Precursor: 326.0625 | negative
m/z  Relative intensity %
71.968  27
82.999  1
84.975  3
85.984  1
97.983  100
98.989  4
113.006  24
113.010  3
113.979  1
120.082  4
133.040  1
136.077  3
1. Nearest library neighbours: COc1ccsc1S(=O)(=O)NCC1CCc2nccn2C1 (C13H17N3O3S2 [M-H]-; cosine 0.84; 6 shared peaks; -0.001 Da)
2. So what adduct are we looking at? [M-H]-
3. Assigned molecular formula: C13H17N3O3S2
4. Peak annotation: 120.082 C8H10N-, 113.006 C5H5OS-, 97.983 C2N3S-
5. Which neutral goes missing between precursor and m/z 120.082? C5H6N2O3S2
6. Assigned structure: COc1ccsc1S(=O)(=O)Nc1cc(C2CCCC2)[nH]n1
7. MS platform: Bruker timsTOF Pro 2
8. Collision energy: 60 eV
9. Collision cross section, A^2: 174.0
